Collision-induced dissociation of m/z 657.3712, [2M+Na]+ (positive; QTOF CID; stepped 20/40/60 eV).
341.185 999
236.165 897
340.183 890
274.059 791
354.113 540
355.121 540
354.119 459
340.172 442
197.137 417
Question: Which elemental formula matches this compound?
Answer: C15H25F2N3O2
Question: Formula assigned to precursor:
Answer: C30H50F4N6NaO4+
Question: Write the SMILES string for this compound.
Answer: CC(C)(CNC(=O)N1CCCC1C(F)F)C(=O)N1CCCC1
